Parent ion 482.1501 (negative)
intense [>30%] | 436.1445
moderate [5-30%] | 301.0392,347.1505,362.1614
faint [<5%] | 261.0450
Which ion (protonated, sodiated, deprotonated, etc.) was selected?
[M+HCOO]-
Write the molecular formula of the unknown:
C22H23N5O3S
Looking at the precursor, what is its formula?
C23H24N5O5S-
Main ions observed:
436.1445 C22H22N5O3S-; 301.0392 C13H9N4O3S-
Parent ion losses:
CH2O2 (formic acid from the adduct) to 436.1445
What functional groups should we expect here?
amide, methoxy, thioether, benzene ring, furan
What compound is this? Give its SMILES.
c1(-c2nnc(SCC(=O)Nc3ccccc3C(C)C)n2N)cc2cccc(OC)c2o1
Which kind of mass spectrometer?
Orbitrap ID-X
CE:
NCE 15%
